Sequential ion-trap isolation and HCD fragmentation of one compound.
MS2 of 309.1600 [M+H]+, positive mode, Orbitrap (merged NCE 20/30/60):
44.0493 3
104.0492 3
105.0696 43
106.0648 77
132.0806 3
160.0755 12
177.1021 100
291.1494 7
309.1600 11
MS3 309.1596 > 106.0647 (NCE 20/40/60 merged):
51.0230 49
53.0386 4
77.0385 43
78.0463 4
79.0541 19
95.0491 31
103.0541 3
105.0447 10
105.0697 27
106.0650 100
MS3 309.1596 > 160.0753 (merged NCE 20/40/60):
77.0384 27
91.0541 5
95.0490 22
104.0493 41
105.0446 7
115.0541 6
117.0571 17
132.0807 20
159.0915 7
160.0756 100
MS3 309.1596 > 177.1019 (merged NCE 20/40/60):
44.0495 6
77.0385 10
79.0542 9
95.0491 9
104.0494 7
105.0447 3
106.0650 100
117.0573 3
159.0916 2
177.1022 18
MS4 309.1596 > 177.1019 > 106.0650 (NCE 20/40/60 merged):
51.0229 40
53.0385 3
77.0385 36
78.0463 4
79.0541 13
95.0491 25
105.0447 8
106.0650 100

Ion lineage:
C19H21N2O2+ -(C12H13NO2)-> C7H8N+
C19H21N2O2+ -(C9H11NO)-> C10H10NO+
C19H21N2O2+ -(C9H8O)-> C10H13N2O+ -(C3H5NO)-> C7H8N+
- What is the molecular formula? C19H20N2O2
- In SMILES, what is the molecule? Cc1ccccc1CC(=O)NC1CCN(c2ccccc2)C1=O
